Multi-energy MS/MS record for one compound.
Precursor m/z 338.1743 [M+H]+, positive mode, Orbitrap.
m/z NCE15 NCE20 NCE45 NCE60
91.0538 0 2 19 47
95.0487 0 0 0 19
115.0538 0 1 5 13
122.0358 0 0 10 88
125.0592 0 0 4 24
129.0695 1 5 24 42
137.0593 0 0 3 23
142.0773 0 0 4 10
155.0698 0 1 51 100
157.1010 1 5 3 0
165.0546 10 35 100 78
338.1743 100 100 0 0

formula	C21H23NO3
smiles	C1C(c2ccccc2)CC12CN(C(=O)c1cc(OC)cc(OC)c1)C2
